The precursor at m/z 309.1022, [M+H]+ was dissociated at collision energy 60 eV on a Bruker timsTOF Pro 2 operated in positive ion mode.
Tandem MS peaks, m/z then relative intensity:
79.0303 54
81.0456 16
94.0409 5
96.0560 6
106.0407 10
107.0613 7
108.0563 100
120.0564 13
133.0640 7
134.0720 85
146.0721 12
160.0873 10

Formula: C13H16N4O3S
Smiles: O=S(=O)(NC1CCN(c2ncccn2)CC1)c1ccco1
